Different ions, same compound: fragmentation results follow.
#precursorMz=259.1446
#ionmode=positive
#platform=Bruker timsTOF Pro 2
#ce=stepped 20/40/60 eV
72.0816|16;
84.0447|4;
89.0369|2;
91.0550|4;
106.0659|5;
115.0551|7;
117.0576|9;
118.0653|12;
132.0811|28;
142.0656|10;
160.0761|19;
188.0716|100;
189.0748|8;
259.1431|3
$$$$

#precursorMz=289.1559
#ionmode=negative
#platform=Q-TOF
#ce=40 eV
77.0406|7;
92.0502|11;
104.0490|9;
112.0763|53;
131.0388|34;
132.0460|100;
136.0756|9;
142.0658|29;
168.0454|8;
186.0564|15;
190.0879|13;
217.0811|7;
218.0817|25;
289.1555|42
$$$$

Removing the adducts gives 290.1635 from 259.1446 as [M+H-CH3OH]+, 290.1632 from 289.1559 as [M-H]-.
What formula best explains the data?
C16H22N2O3
Interpreted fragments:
from the [M+H-CH3OH]+ precursor, 188.0716 C11H10NO2+; 160.0761 C10H10NO+; 132.0811 C9H10N+; 118.0653 C8H8N+; 72.0816 C4H10N+
Predicted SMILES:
COCc1ccccc1NC(=O)C1CC(=O)N(C(C)C)C1
Identify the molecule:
N-[2-(methoxymethyl)phenyl]-5-oxo-1-(propan-2-yl)pyrrolidine-3-carboxamide
